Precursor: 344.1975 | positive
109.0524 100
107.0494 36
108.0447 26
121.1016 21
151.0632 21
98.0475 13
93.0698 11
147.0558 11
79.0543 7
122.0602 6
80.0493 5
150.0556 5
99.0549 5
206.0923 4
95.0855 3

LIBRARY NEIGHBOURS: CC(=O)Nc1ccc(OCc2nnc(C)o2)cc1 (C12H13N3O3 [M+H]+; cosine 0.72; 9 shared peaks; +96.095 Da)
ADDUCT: [M+H]+
NEUTRAL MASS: 343.1896
CANDIDATE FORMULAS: C14H28F3N3OS (-0.9 ppm), C19H25N3O3 (+1.8 ppm), C11H30ClN7OS (-5.5 ppm), C9H29N9OS2 (-10.0 ppm); 40 CHNOPSFCl formulas within 10 ppm
FORMULA: C19H25N3O3
PRECURSOR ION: C19H26N3O3+
SMILES: C(=O)(CCC1CCCCC1)Nc1ccc(OCc2nnc(C)o2)cc1
INSTRUMENT: Bruker timsTOF Pro 2
COLLISION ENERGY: 40 eV
CCS: 190.9
